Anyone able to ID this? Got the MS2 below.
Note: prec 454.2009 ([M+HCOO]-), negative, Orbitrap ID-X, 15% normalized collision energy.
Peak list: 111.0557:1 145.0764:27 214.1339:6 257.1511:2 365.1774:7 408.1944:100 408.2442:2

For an [M+HCOO]- ion, the uncharged species has mass 454.2009 - 44.9982 = 409.2027 Da.
My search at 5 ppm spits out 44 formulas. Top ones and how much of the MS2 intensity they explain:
C21H24FN7O +0.1 ppm, 99%
C14H32N7O3PS +0.5 ppm, 99%
C13H28FN9O3S +1.7 ppm, 99%
C24H23N7 +2.9 ppm, 99%
C16H24F5N7 +3.3 ppm, 98%
Fragments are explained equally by C21H24FN7O and C24H23N7; identified formula C21H24FN7O (+0.1 ppm, RDBE 13).
Assign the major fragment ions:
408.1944 C21H23FN7O-, loss of formic acid from the adduct (CH2O2)
145.0764 C9H9N2-, loss of C13H16FN5O3
The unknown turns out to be 4-[1-(3-ETHYLPHENYL)-1H-1,2,3,4-TETRAZOL-5-YL]-N-(3-FLUORO-4-METHYLPHENYL)PIPERAZINE-1-CARBOXAMIDE; its formula is C21H24FN7O and its SMILES is CCc1cccc(-n2nnnc2N2CCN(C(=O)Nc3ccc(C)c(F)c3)CC2)c1.
